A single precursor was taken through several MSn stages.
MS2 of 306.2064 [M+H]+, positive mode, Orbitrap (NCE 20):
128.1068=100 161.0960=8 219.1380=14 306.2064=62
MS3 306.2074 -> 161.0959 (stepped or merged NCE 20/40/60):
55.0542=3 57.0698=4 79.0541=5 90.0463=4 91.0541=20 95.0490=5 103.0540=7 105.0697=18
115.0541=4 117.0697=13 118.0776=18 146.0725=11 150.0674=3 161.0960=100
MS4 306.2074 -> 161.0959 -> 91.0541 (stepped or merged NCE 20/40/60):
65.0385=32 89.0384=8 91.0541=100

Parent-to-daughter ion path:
C18H28NO3+ -(C7H15NO2)-> C11H13O+
{"formula": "C18H27NO3", "smiles": "CC(CN1CCOCC1)OC(=O)c1ccc(C(C)(C)C)cc1"}
